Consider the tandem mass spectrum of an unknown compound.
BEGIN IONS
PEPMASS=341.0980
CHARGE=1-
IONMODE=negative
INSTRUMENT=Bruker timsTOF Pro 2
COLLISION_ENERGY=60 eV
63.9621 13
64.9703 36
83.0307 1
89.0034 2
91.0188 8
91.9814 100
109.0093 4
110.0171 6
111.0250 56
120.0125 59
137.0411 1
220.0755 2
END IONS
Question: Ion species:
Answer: [M-H]-
Question: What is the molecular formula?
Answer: C15H19FN2O4S
Question: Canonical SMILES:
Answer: O=C(c1cc(F)ccc1O)N1CCCC(N2CCCS2(=O)=O)C1
Question: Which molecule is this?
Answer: 2-[1-(5-fluoro-2-hydroxybenzoyl)piperidin-3-yl]-1lambda6,2-thiazolidine-1,1-dione
